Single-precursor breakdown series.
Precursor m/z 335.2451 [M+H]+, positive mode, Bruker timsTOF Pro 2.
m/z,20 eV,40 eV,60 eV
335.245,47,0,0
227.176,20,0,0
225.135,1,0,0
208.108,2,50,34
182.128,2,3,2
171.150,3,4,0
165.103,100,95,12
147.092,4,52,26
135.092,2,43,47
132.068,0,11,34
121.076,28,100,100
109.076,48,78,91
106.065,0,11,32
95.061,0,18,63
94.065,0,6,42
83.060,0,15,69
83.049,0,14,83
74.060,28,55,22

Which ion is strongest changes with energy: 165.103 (C9H13N2O+) at the low end, 121.076 (C7H9N2+) at the high end.
Question: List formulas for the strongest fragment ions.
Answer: 227.176 C12H23N2O2+, 208.108 C10H14N3O2+, 165.103 C9H13N2O+, 147.092 C9H11N2+, 135.092 C8H11N2+, 132.068 C8H8N2+, 121.076 C7H9N2+, 109.076 C6H9N2+
Question: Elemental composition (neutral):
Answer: C18H30N4O2
Question: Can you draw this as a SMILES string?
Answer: Cn1nccc1C1CC(NC(=O)NC2CC(C(C)(C)C)C2)CCO1
